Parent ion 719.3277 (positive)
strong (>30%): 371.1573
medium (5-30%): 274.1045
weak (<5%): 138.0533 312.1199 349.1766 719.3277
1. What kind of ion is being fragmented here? [2M+Na]+
2. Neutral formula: C18H24N2O5
3. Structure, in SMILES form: CCOc1ccccc1C(CC(=O)N1CCCC1C(=O)O)NC(C)=O
4. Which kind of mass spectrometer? Bruker timsTOF Pro 2
5. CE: 20/40/60 eV combined
6. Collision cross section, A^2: 271.1
